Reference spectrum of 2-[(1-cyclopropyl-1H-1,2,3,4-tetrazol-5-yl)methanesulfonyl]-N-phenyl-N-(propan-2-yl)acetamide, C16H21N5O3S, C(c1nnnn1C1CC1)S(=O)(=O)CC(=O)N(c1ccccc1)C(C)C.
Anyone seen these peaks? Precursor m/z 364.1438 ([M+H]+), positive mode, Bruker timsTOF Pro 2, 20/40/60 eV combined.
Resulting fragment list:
data = [(77.0399,13,"C6H5+"),(92.0530,20),(93.0580,11,"C6H7N+"),(94.0662,38,"C6H8N+"),(95.0616,56),(118.0660,13,"C8H8N+"),(120.0454,74,"C7H6NO+"),(135.0683,13),(136.1127,23,"C9H14N+"),(162.0921,27,"C10H12NO+"),(190.1228,11),(229.0400,57),(239.0493,32),(281.0960,11),(322.0984,43,"C13H16N5O3S+"),(364.1445,100,"C16H22N5O3S+")]
CCS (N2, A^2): 181.7
